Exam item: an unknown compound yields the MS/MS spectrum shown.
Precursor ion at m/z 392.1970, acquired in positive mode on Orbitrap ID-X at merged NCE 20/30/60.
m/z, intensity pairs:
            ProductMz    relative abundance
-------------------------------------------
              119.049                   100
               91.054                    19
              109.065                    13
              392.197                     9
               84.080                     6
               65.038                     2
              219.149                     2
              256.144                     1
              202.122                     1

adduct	[M+H]+
neutral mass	391.1896
fragments	119.049 C8H7O+; 109.065 C7H9O+; 91.054 C7H7+; 84.080 C5H10N+
diagnostic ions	91.054 = benzyl/tropylium; 84.080 = tetrahydropyridinium (piperidine type)
formula	C23H25N3O3
rdbe	13
smiles	C1(NC(=O)Cc2ccc3c(c2)NC(=O)C3)CCN(C(=O)c2ccc(C)cc2)CC1
